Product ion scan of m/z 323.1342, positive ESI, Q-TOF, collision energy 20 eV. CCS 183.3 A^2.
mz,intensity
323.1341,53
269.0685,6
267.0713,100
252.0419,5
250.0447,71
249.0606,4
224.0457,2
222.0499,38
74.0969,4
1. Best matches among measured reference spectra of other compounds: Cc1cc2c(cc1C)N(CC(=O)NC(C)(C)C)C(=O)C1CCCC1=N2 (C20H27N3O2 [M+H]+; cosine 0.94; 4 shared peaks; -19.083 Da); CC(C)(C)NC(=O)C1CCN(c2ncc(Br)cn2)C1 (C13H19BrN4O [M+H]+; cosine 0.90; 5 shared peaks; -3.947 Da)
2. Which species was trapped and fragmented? [M+H]+
3. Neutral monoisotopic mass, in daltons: 322.1264
4. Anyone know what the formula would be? C15H19FN4OS
5. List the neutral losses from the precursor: C4H8 (butene) to 267.0713
6. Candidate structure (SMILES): O=C(CNc1nnc(Cc2ccc(F)cc2)s1)NC(C)(C)C
